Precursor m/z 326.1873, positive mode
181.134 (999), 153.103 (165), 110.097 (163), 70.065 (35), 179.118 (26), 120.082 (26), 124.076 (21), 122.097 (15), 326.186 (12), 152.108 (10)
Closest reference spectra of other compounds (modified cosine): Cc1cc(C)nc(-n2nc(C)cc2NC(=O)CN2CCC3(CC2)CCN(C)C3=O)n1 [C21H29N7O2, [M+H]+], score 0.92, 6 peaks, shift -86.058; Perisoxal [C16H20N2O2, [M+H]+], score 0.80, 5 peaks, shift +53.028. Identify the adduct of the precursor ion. [M+H]+. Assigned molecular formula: C19H23N3O2. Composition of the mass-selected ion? C19H24N3O2+. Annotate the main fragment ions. 181.134 C10H17N2O+, 153.103 C8H13N2O+, 110.097 C7H12N+, 70.065 C4H8N+. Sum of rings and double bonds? 10. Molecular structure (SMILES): CN1CCC2(CCN(Cc3cc(-c4ccccc4)on3)CC2)C1=O. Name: 2-methyl-8-[(5-phenyl-1,2-oxazol-3-yl)methyl]-2,8-diazaspiro[4.5]decan-1-one. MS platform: Bruker timsTOF Pro 2. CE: 40 eV. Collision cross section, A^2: 182.5.
